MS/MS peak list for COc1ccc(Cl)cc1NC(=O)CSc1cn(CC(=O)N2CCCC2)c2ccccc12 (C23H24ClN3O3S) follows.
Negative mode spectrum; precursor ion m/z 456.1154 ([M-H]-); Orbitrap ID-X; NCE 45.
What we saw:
strong (>30%): 140.9978 147.0139 167.9848 228.0112 160.0217 156.0213
medium (5-30%): 200.0166 174.0375 259.0896 188.0160
